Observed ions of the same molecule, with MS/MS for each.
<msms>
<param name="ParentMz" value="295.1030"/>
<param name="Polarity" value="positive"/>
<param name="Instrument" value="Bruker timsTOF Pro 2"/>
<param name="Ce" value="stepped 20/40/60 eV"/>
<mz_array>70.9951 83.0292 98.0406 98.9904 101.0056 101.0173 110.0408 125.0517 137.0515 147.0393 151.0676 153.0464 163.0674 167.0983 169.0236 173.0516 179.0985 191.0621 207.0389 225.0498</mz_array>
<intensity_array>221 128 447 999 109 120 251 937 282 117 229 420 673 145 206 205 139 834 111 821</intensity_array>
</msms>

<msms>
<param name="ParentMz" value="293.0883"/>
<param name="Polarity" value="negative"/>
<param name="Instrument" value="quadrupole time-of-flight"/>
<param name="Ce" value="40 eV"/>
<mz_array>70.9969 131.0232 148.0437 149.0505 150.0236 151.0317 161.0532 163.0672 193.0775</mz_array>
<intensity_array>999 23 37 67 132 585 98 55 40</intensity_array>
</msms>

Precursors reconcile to 294.0957 from 295.1030 as [M+H]+, 294.0956 from 293.0883 as [M-H]-.
Identify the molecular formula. C13H15FN4OS
Annotated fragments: from the [M+H]+ precursor, 163.0674 C9H8FN2+, 153.0464 C7H6FN2O+, 137.0515 C7H6FN2+, 125.0517 C6H6FN2+, 110.0408 C6H5FN+
SMILES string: Cc1nnsc1C(=O)Nc1ccc(F)cc1NC(C)C
